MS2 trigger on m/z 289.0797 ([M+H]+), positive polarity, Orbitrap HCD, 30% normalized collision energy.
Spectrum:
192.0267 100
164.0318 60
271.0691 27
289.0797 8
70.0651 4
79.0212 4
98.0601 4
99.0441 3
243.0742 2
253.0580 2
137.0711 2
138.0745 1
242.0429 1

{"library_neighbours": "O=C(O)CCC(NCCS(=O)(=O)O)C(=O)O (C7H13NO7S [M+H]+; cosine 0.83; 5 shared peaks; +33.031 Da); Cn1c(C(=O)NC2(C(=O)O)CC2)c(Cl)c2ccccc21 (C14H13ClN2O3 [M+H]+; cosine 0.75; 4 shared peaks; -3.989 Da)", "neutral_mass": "288.0722", "candidate_formulas": "C8H17ClN2O7 (0.0 ppm), C12H11F3N2O3 (+0.9 ppm), C14H15ClF2O2 (-1.5 ppm), C9H12F4N2O4 (-3.1 ppm), C9H13ClN6O3 (-4.7 ppm); 27 CHNOPSFCl formulas within 5 ppm", "formula": "C12H11F3N2O3", "diagnostic_ions": "70.0651 = pyrrolinium (proline/pyrrolidine immonium)", "groups": "carboxylic acid; amide; pyridine; pyrrolidine; trifluoromethyl", "smiles": "O=C(O)C1CCN(C(=O)c2ccc(C(F)(F)F)cn2)C1"}
